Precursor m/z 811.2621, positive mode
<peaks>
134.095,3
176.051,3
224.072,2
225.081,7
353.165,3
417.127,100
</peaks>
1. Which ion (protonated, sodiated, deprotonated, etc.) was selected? [2M+Na]+
2. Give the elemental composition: C19H23FN2O4S
3. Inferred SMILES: n1c(CS(=O)(=O)CC(=O)N2CCCCC2CC)coc1-c1cccc(F)c1
4. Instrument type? Bruker timsTOF Pro 2
5. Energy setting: 60 eV
6. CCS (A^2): 265.8
